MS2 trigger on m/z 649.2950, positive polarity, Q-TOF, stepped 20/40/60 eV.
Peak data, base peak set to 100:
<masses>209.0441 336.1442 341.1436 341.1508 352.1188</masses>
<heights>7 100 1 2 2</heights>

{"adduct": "[2M+Na]+", "neutral_mass": "313.1539", "formula": "C16H19N5O2", "smiles": "N(C(=O)C(=O)N(CC)CC(=C)C)c1c[nH]nc1-c1ccccn1"}
